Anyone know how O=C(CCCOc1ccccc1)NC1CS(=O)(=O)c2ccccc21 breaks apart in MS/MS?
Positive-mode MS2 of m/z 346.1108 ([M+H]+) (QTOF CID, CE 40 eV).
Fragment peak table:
69.0335; 32
77.0383; 8
86.0598; 27
95.0493; 4
103.0546; 44
107.0490; 28
111.0267; 10
117.0700; 9
121.0647; 4
127.0536; 5
135.0809; 3
139.0209; 3
145.0649; 17
163.0770; 6
167.0164; 100
169.0119; 7
252.0682; 4
Collision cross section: 185.3
